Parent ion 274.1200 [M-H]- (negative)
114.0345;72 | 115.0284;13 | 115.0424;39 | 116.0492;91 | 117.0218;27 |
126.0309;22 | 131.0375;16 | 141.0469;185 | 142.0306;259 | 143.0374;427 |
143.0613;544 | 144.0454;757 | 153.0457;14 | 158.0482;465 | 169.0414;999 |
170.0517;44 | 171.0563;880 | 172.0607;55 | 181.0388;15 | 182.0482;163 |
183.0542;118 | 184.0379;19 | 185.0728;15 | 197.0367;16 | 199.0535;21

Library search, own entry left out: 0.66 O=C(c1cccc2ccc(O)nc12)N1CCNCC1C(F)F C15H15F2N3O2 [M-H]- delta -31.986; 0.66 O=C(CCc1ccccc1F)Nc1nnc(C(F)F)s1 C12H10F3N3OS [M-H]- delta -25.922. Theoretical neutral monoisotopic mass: 275.1270. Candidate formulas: C6H19ClFN7O2 (0.0 ppm), C14H17N3O3 (+1.0 ppm), C13H22ClNO3 (-5.6 ppm), C12H14FN7 (-8.0 ppm); 17 CHNOPSFCl formulas within 10 ppm. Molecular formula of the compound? C14H17N3O3. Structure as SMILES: CNC(=O)C(O)CNc1ccnc2ccc(OC)cc12. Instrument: Bruker timsTOF Pro 2. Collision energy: 60 eV. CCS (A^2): 162.2.
